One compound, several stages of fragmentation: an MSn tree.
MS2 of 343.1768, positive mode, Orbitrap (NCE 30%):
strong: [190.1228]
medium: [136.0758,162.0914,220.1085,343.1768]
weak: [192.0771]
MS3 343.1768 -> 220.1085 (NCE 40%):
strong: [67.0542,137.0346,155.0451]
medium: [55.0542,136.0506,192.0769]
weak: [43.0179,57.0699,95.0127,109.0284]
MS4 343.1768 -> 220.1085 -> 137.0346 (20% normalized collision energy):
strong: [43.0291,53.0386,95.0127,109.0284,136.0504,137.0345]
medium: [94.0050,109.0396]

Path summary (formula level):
C18H23N4O3+ -(C7H9NO)-> C11H14N3O2+ -(C5H9N)-> C6H5N2O2+
- Which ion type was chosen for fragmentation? [M+H]+
- Composition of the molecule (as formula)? C18H22N4O3
- Elucidated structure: O=C(NC1CCN(c2ccccc2OC)CC1)c1ccc(=O)n(C)n1
